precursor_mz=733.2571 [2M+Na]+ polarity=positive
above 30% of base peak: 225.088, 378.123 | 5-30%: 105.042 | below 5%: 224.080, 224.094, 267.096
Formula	C19H18FN3O3
Fragments	378.123 C19H18FN3NaO3+, 105.042 C4H6N2Na+
Groups	amide; benzene ring; pyrazole; aryl fluoride
Smiles	Cc1c(NC(=O)COc2ccc(F)cc2)c(=O)n(-c2ccccc2)n1C
Instrument	Bruker timsTOF Pro 2
Collision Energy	60 eV
Ccs	269.4
